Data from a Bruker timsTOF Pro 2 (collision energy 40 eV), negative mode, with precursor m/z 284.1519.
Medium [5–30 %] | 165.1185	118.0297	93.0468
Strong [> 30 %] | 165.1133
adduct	[M-H]-
neutral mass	285.1590
candidate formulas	C7H21ClFN9 (-0.2 ppm), C15H19N5O (+0.8 ppm), C14H23NO5 (+5.4 ppm), C14H24ClN3O (-5.7 ppm); 15 CHNOPSFCl formulas within 10 ppm
formula	C15H19N5O
fragments	165.1133 C8H13N4-; 118.0297 C7H4NO-; 93.0468 C5H5N2-
smiles	CN1CCN(C(=O)Cc2cccnc2)CC1c1ncc[nH]1
name	1-[3-(1H-imidazol-2-yl)-4-methylpiperazin-1-yl]-2-(pyridin-3-yl)ethan-1-one
